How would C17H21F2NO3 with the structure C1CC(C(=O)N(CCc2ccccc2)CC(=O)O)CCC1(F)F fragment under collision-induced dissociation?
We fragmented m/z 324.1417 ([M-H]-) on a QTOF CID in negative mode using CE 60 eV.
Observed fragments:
# Large
91.0546	74.0248 [C2H4NO2-]	134.0613	77.0388
# Medium
148.0764	136.0750	84.0453 [C4H6NO-]	79.0557 [C6H7-]	121.0645	141.0715	174.0770 [C8H10F2NO-]	136.0801	168.0797	116.0493	133.0515	120.0439
